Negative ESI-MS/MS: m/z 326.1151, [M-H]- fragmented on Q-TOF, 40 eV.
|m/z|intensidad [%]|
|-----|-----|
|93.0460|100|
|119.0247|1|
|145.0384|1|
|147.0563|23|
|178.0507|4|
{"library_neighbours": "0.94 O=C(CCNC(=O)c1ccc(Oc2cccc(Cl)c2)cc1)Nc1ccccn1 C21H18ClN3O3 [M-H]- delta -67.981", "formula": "C17H17N3O4", "smiles": "COC(=O)c1cccc(C(=O)NCCC(=O)Nc2ccccn2)c1"}
